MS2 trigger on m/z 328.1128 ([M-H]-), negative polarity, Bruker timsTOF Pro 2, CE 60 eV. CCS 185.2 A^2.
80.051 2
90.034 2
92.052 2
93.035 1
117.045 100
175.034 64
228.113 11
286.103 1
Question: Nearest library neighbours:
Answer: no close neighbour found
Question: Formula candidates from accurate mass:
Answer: C17H19N3O2S (+0.8 ppm), C12H22F3N3S2 (-2.0 ppm), C16H24ClNO2S (-4.7 ppm), C9H24ClN7S2 (-6.8 ppm), C11H24ClN3O4S (+7.5 ppm); 52 CHNOPSFCl formulas within 10 ppm
Question: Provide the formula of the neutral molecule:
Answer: C17H19N3O2S
Question: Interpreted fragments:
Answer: 175.034 C9H7N2S-
Question: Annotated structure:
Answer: CC(=O)N1CCC(C(=O)Nc2cccc(-c3nccs3)c2)CC1
